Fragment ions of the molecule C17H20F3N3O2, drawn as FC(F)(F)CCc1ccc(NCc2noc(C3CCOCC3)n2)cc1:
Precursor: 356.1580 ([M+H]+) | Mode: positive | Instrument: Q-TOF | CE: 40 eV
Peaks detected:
67.054 4 C5H7+
85.065 11 C5H9O+
118.066 2 C8H8N+
119.061 3
130.053 43 C8H6N2+
144.068 2
146.072 72 C8H8N3+
147.079 100
160.086 2 C9H10N3+
173.058 3 C9H8F3+
200.069 40 C10H9F3N+
202.086 14
215.079 33
227.080 31
241.123 2
242.090 3 C11H11F3N3+
244.106 38 C11H13F3N3+
259.132 98
CCS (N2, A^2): 189.5
